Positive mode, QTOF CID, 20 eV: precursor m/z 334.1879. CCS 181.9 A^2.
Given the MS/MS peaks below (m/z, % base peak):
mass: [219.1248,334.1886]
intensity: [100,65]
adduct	[M+H]+
formula	C16H23N5O3
fragments	219.1248 C11H15N4O+
smiles	N1(c2nc(C)cc(CNC(=O)N3CCC(C(=O)O)C3)n2)CCCC1
